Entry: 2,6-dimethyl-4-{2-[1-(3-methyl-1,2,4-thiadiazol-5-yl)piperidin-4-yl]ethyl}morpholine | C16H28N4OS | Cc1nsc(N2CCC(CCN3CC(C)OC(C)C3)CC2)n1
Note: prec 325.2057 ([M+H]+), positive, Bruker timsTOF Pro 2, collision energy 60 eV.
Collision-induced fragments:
128.0281:999[C4H6N3S+] 87.0011:357[C2H3N2S+] 137.1080:334[C8H13N2+] 210.1065:194[C10H16N3S+] 142.0435:156[C5H8N3S+] 74.0059:145 109.0782:145 154.0439:142[C6H8N3S+] 101.0170:140[C3H5N2S+] 114.0379:131 126.0124:120[C4H4N3S+] 82.0651:110[C5H8N+]
Collision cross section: 173.1
